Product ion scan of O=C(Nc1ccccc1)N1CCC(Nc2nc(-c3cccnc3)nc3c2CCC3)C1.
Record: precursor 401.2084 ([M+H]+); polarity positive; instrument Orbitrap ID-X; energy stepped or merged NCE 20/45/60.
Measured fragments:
94.065 3 C6H8N+
163.112 7
176.082 30 C9H10N3O+
180.138 3
196.087 14 C12H10N3+
225.114 4 C13H13N4+
237.114 4 C14H13N4+
254.140 4 C14H16N5+
265.145 25 C16H17N4+
282.171 19 C16H20N5+
308.151 100 C17H18N5O+
401.208 47 C23H25N6O+
